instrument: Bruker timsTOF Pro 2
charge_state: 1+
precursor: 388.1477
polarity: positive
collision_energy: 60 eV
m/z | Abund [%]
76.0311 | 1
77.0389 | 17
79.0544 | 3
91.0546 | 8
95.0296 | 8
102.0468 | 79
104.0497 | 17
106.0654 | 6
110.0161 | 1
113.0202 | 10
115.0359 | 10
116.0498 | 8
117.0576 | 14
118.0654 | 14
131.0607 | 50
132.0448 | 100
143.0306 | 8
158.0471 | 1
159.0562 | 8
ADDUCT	[M+H]+
FORMULA	C20H19F2N3O3
SMILES	CCCc1nc(C(NC(=O)COc2ccc(F)cc2F)c2ccccc2)no1
